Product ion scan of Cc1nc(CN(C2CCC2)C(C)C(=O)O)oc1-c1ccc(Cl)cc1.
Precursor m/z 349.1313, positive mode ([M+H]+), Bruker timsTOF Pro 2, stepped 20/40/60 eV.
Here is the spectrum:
137.016 100
206.038 82 C11H9ClNO+
102.048 14
101.039 8
156.103 4 C8H14NO2+
349.132 2 C18H22ClN2O3+
